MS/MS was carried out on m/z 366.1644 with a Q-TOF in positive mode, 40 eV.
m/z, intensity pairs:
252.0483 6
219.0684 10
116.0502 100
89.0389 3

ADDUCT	[M+H]+
NEUTRAL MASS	365.1562
FORMULA	C21H23N3OS
RDBE	12
GROUPS	amide; tertiary amine; nitrile; thioether; benzene ring; piperazine
SMILES	CCN1CCN(C(=O)c2ccccc2SCc2ccc(C#N)cc2)CC1
